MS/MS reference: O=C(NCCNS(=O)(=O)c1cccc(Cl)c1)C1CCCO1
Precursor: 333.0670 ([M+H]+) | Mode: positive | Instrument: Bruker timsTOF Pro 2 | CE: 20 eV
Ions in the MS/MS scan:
	235.031; 100
	333.067; 55
	71.049; 43
	142.087; 40
	315.058; 7
	305.070; 6
	218.004; 4
	156.091; 2
